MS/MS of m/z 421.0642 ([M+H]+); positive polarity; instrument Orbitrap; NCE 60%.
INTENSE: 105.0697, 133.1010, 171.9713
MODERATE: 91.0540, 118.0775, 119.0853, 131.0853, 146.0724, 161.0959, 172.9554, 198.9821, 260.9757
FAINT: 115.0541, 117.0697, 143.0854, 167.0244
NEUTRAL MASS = 420.0578
PRECURSOR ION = C19H19Cl2N4OS+
FRAGMENTS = 133.1010 C10H13+; 131.0853 C10H11+; 105.0697 C8H9+
FORMULA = C19H18Cl2N4OS
RDBE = 12
GROUPS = ketone, thioether, benzene ring, aryl chloride
NAME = 2-{[4-amino-5-(2,4-dichlorophenyl)-4H-1,2,4-triazol-3-yl]sulfanyl}-1-(2,4,6-trimethylphenyl)ethanone
SMILES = Cc1cc(C)c(C(=O)CSc2nnc(-c3ccc(Cl)cc3Cl)n2N)c(C)c1
